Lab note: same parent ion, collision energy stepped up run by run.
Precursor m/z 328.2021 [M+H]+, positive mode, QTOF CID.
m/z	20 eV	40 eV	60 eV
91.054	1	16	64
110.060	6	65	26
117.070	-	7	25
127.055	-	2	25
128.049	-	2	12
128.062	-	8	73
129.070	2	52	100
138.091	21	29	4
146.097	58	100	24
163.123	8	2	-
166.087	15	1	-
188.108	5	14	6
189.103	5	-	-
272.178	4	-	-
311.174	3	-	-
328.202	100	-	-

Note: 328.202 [C19H26N3O2+] is the top peak at low CE, replaced by 129.070 [C10H9+] once the energy is high.
fragments: 188.108 C12H14NO+, 166.087 C9H12NO2+, 146.097 C10H12N+, 138.091 C8H12NO+, 129.070 C10H9+, 128.062 C10H8+, 128.049 C9H6N+, 127.055 C10H7+
formula: C19H25N3O2
smiles: CCc1noc(CC)c1CC(=O)N1CC(N)C(c2ccccc2)C1
